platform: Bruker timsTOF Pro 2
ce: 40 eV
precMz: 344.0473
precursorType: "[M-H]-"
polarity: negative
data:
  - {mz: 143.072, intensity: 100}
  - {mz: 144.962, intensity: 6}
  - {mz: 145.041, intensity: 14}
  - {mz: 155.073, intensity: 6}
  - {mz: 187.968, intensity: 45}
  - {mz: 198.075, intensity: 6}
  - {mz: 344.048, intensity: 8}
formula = C15H17Cl2NO4
smiles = O=C(NCC(C(=O)O)C1CCOCC1)c1cc(Cl)ccc1Cl
